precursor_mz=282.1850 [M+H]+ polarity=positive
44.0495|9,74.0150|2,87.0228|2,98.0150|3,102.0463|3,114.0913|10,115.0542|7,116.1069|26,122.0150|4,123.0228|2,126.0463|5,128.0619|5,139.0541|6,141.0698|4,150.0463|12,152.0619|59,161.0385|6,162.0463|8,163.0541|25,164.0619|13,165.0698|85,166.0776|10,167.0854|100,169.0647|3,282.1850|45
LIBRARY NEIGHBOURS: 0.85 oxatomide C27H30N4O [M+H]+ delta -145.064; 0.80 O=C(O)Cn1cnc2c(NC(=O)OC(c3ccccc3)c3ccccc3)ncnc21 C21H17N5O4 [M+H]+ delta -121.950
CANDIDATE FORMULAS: C9H21F2N7O (+0.6 ppm), C19H23NO (-0.9 ppm), C11H27N3O3S (+1.5 ppm), C14H23F4N (+3.8 ppm), C12H20FN7 (+4.6 ppm); 7 CHNOPSFCl formulas within 5 ppm
FORMULA: C19H23NO
FRAGMENTS: 167.0854 C13H11+, 166.0776 C13H10+, 165.0698 C13H9+, 164.0619 C13H8+, 163.0541 C13H7+, 116.1069 C6H14NO+, 114.0913 C6H12NO+, 44.0495 C2H6N+
GROUPS: tertiary amine; benzene ring; piperidine
SMILES: CN1CCC(OC(c2ccccc2)c2ccccc2)CC1
NAME: diphenylpyraline
INSTRUMENT: Orbitrap ID-X, MSn scans merged into one pseudo-MS2
COLLISION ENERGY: NCE 20/40/45/60 merged
